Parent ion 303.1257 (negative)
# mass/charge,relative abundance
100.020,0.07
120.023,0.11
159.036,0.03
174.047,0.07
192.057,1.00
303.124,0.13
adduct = [M-H]-
candidate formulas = C15H17FN4O2 (-1.9 ppm), C10H17F5N4O (+2.4 ppm), C9H22ClFN4O4 (+5.3 ppm), C12H21ClN4O3 (+9.1 ppm); 35 CHNOPSFCl formulas within 10 ppm
formula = C15H17FN4O2
smiles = N#Cc1cc(NCC(=O)N2CCCC(C(N)=O)C2)ccc1F
name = 1-{2-[(3-cyano-4-fluorophenyl)amino]acetyl}piperidine-3-carboxamide
instrument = Bruker timsTOF Pro 2
collision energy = 20/40/60 eV combined
ccs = 170.0
